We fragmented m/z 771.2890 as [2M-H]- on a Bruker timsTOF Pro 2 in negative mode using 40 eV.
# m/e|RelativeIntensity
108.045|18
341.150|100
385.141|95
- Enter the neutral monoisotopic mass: 386.1478
- What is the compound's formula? C20H22N2O6
- Parent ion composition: C40H43N4O12-
- Fragment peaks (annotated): 385.141 C20H21N2O6-, 341.150 C19H21N2O4-, 108.045 C6H6NO-
- Which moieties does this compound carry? carboxylic acid, amide, methoxy, benzene ring, pyridine
- Predicted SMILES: COc1cc2c(cc1OC)C(CC(=O)O)N(C(=O)c1cccc(=O)n1C)CC2
